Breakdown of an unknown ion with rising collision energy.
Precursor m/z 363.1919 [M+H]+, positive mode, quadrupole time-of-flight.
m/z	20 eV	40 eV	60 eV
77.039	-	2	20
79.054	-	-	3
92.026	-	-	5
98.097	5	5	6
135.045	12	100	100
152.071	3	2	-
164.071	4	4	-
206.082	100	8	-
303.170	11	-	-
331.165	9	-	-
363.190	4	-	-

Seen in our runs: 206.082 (C11H12NO3+) tops the low-energy scan, 135.045 (C8H7O2+) tops the high-energy scan.
1. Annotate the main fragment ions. 303.170 C17H23N2O3+, 206.082 C11H12NO3+, 135.045 C8H7O2+, 77.039 C6H5+
2. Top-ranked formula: C19H26N2O5
3. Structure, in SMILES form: COC(=O)C1(NC(=O)CCNC(=O)c2ccccc2OC)CCCCC1
